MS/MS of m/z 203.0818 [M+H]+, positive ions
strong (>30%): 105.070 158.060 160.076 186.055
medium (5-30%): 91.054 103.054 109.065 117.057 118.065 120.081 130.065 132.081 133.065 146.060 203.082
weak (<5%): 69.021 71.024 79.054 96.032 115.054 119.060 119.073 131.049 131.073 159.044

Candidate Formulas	C11H10N2O2 (+1.5 ppm), C6H13F3N2S (-3.1 ppm), C8H11FN2O3 (-4.2 ppm), C8H14ClF3 (+4.5 ppm)
Formula	C11H10N2O2
Class	Organic oxygen compounds > Organooxygen compounds > Ethers
Smiles	Cc1cccc(Oc2cnc(=O)[nH]c2)c1
Name	Tolimidone
Instrument	Orbitrap ID-X
Collision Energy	NCE 45%
